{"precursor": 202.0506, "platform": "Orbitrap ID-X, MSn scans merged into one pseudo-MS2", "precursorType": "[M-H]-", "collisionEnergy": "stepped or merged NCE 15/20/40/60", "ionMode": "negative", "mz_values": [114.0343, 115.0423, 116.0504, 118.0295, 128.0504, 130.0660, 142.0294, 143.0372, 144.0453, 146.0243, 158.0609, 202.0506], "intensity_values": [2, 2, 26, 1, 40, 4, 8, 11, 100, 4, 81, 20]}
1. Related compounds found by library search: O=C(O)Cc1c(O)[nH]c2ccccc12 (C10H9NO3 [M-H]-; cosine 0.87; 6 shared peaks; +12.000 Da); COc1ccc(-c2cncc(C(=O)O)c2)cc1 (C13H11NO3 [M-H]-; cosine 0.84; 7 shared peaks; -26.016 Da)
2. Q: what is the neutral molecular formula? C11H9NO3
3. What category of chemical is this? Quinolines and derivatives / Quinoline carboxylic acids
4. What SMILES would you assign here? COc1ccc2nccc(C(=O)O)c2c1
5. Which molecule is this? Quininic acid
6. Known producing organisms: Abutilon theophrasti
